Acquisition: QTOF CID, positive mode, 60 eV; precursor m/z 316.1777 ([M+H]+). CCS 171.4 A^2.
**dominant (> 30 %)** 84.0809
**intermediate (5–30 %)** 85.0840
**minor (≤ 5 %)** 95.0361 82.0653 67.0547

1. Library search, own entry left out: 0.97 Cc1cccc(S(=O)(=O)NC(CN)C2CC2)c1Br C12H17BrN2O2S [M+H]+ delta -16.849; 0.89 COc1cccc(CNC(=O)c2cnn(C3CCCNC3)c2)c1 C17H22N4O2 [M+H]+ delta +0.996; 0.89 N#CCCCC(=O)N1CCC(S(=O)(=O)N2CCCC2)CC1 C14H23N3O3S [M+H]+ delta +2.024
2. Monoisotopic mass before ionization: 315.1695
3. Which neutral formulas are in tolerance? C14H26N3O3P (-2.4 ppm), C16H21N5O2 (+2.9 ppm), C13H25ClF3N3 (+4.8 ppm), C15H25NO6 (+7.1 ppm); 24 CHNOPSFCl formulas within 10 ppm
4. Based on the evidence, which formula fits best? C16H21N5O2
5. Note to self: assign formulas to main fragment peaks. 84.0809 C5H10N+
6. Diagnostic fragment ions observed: 84.0809 = tetrahydropyridinium (piperidine type)
7. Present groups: amide, secondary amine, benzene ring, piperidine
8. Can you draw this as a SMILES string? O=C(NCCOc1ccccc1)c1ncn(C2CCCNC2)n1
